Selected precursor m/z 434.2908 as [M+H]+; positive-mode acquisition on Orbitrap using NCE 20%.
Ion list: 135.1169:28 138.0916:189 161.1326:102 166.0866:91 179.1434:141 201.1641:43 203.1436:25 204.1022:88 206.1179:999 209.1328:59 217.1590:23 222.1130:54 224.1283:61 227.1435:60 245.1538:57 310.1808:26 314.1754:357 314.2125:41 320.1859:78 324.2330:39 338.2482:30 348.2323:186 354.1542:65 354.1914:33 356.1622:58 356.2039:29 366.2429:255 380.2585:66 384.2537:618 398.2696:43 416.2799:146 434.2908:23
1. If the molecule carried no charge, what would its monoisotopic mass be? 433.2828
2. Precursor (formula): C25H40NO5+
3. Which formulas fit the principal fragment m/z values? 384.2537 C24H34NO3+; 366.2429 C24H32NO2+; 314.1754 C19H24NO3+
4. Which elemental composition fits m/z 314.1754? C19H24NO3+
5. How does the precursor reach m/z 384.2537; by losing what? CH6O2
6. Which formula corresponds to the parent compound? C25H39NO5
7. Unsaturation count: 7
8. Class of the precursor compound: Aspochalasins
9. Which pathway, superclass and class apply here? Alkaloids / Pseudoalkaloids / Cytochalasan alkaloids
10. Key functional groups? lactam, ketone, alcohol, methoxy
11. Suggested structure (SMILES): CC1=CC2C=C(C)CCC(O)C(O)C(OC)CC(=O)C23C(=O)NC(CC(C)C)C3C1C
12. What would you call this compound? Flavichalasine F
